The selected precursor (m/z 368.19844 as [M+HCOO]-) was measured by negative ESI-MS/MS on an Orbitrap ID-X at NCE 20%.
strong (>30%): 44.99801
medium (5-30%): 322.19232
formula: C20H25N3O
neutral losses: CH2O2 (formic acid from the adduct) to 322.19232
smiles: Cc1ccc(C)c(C(=O)NCC2CCN(c3ccncc3)CC2)c1
